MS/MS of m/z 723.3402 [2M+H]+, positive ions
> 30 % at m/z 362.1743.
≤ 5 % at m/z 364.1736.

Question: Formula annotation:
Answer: C18H24ClN5O
Question: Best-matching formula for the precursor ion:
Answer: C36H49Cl2N10O2+
Question: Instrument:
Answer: Bruker timsTOF Pro 2
Question: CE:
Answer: 20 eV
Question: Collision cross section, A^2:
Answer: 285.5
